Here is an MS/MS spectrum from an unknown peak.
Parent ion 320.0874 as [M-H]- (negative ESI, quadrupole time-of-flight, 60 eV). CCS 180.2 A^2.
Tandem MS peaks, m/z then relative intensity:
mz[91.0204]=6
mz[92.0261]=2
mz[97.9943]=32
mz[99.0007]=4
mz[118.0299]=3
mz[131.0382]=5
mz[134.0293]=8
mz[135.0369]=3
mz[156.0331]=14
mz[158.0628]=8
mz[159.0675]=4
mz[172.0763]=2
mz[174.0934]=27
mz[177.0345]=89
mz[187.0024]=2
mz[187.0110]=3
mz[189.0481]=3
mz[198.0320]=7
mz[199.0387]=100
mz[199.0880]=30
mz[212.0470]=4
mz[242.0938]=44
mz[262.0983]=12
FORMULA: C15H16FN3O2S
SMILES: CC(C)CC(=O)Nc1ccc(C(=O)Nc2nccs2)cc1F
